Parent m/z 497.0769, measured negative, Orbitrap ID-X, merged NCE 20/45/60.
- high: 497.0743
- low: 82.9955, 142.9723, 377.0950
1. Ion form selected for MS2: [M-H]-
2. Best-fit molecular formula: C25H23ClN2O3S2
3. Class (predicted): Oxazinanes / Morpholines
4. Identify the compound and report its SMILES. O=C1NC(c2ccc(N3CCOCC3)cc2)(c2ccsc2)CC(O)=C1Sc1ccccc1Cl
5. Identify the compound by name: GNE-140
